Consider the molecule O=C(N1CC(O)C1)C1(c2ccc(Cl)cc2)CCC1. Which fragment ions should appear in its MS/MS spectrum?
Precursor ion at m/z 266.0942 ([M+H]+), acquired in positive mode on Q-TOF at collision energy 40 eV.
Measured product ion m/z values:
115.0545 = 68 <C9H7+>; 116.0619 = 88 <C9H8+>; 125.0153 = 79 <C7H6Cl+>; 137.0157 = 95 <C8H6Cl+>; 151.0311 = 100 <C9H8Cl+>; 210.0688 = 74 <C11H13ClNO+>
Collision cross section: 159.7
